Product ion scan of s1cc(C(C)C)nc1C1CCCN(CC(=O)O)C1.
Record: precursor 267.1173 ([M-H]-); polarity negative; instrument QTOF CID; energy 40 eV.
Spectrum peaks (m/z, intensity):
74.0260, 100 / 80.0512, 20 / 111.0158, 3 / 126.0382, 13 / 180.0852, 83 / 203.0660, 2 / 223.1239, 2
